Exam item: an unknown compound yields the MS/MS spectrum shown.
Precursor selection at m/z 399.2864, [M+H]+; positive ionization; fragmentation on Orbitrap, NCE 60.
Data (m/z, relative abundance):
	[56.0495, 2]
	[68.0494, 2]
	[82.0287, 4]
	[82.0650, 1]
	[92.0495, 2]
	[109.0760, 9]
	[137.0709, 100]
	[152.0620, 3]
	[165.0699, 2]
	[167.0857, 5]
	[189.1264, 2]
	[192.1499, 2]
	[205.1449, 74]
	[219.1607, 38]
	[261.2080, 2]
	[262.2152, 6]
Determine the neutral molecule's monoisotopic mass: 398.2794. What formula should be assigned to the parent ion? C22H35N6O+. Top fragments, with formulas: 219.1607 C12H19N4+, 205.1449 C11H17N4+, 137.0709 C7H9N2O+, 109.0760 C6H9N2+. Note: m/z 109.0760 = C6H9N2+. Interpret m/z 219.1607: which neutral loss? C10H16N2O. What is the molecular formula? C22H34N6O. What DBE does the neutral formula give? 9. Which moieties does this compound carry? amide; aniline nitrogen; piperidine; pyrazole; pyrimidine. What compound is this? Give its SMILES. N1(c2nc(C)cc(CN(CC(C)C)C(=O)c3cn(C)nc3CC)n2)CCCCC1.
